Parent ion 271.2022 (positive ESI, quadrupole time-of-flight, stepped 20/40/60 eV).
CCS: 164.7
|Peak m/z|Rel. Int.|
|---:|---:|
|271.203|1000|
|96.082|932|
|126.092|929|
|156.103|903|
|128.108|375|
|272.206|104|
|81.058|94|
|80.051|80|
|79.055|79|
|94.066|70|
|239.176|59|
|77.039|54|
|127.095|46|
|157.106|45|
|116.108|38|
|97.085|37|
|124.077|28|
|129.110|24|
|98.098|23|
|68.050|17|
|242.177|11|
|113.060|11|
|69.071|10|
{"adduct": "[M+H]+", "formula": "C14H26N2O3", "smiles": "COCCC1(C(=O)N2CCOC(C)(C)C2)CCNC1"}
